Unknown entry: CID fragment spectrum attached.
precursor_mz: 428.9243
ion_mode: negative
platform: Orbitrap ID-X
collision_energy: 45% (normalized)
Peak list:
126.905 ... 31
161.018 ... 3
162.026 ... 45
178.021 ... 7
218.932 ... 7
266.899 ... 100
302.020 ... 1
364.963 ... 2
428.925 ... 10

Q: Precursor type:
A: [M-H]-
Q: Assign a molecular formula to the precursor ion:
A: C14H10IN2O2S2-
Q: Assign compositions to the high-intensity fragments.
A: 266.899 C6H4IO2S-, 162.026 C8H6N2S-, 126.905 I-
Q: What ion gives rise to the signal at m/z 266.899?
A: C6H4IO2S-
Q: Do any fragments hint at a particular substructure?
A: 126.905 = iodide
Q: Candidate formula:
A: C14H11IN2O2S2
Q: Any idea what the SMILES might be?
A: Cc1cccc2sc(NS(=O)(=O)c3ccc(I)cc3)nc12
